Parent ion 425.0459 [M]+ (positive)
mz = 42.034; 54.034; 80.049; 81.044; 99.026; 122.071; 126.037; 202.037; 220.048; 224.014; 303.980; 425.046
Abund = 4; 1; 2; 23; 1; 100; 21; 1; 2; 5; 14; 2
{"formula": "C12H19N4O7P2S+", "precursor_ion": "C12H19N4O7P2S+", "fragments": "303.980 C6H12NO7P2S+; 224.014 C6H11NO4PS+; 126.037 C6H8NS+; 122.071 C6H8N3+", "class": "Diazines / Pyrimidines and pyrimidine derivatives", "name": "thiamine diphosphate", "smiles": "Cc1ncc(C[n+]2csc(CCOP(=O)(O)OP(=O)(O)O)c2C)c(N)n1", "instrument": "Orbitrap ID-X", "collision_energy": "merged NCE 20/30/60"}
